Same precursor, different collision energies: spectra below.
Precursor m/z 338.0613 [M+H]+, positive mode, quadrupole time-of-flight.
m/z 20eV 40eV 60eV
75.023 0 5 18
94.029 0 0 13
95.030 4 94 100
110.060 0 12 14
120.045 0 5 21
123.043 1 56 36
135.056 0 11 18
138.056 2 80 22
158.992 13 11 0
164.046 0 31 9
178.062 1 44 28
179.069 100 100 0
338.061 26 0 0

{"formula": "C14H12FN3O4S", "smiles": "Cc1cc(-c2nnc(NS(=O)(=O)c3ccc(F)cc3)o2)c(C)o1"}
